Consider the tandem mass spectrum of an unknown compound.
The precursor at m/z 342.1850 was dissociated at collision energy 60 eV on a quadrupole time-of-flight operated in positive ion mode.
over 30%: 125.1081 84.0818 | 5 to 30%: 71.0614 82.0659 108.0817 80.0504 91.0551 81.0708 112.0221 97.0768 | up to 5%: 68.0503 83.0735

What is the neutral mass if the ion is [M+H]+? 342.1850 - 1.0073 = 341.1777 Da.
Of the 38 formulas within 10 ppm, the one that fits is C16H27N3O3S (+1.2 ppm, RDBE 5).
Main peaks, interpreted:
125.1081 C7H13N2+, loss of C9H15NO3S
112.0221 C5H6NS+, loss of C11H22N2O3
97.0768 C5H9N2+, loss of C11H19NO3S
84.0818 C5H10N+, loss of C11H18N2O3S; tetrahydropyridinium (piperidine type)
82.0659 C5H8N+, loss of C11H20N2O3S
81.0708 C6H9+, loss of C10H19N3O3S
80.0504 C5H6N+, loss of C11H22N2O3S
Which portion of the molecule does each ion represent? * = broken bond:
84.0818 *C1CCN(*)CC1
82.0659 *C1CCN(*)CC1
81.0708 *C1CCCCC1
80.0504 *C1CCN(*)CC1
What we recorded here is 4-(3-cyclohexyl-1,2,4-oxadiazol-5-yl)-1-(propane-1-sulfonyl)piperidine, with formula C16H27N3O3S and SMILES CCCS(=O)(=O)N1CCC(c2nc(C3CCCCC3)no2)CC1.
